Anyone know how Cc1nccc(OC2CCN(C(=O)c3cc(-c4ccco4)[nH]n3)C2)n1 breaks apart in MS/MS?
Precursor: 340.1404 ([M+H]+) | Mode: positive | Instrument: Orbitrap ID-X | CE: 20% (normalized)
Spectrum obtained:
strong (>30%): 230.0923 [C12H12N3O2+] 179.0450
medium (5-30%): 70.0649 [C4H8N+] 111.0550 [C5H7N2O+] 340.1401 [C17H18N5O3+]
